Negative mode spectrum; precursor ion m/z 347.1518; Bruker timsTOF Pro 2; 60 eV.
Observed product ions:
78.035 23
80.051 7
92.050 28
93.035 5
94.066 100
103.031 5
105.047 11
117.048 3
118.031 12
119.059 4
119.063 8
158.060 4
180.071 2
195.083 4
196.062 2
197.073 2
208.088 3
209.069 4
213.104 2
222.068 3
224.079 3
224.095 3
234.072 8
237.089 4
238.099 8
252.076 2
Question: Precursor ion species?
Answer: [M-H]-
Question: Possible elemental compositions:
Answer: C20H20N4O2 (+1.3 ppm), C10H26FN4O6P (+4.8 ppm), C11H27F2N4O2PS (+8.7 ppm); 61 CHNOPSFCl formulas within 10 ppm
Question: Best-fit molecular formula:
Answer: C20H20N4O2
Question: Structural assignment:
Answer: Cn1c(C)ccc1C(=O)Nc1ccccc1C(=O)NCc1cccnc1
